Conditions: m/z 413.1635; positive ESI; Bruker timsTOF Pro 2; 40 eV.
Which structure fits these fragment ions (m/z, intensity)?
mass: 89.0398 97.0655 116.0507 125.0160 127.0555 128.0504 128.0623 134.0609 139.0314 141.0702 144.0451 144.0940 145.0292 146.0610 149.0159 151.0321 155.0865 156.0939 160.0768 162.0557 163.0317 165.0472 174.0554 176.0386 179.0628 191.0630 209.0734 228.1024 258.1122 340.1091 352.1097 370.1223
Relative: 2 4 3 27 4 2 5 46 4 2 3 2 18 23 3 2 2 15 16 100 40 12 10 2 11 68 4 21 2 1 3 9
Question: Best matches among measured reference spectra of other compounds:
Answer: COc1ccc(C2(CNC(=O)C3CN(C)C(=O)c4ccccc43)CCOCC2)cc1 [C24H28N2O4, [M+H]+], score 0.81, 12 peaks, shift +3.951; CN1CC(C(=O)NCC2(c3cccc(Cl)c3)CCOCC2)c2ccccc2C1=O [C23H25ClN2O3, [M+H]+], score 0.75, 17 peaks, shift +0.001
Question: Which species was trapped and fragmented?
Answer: [M+H]+
Question: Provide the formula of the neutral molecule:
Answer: C23H25ClN2O3
Question: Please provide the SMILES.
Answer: CN1CC(C(=O)NCC2(c3ccc(Cl)cc3)CCOCC2)c2ccccc2C1=O
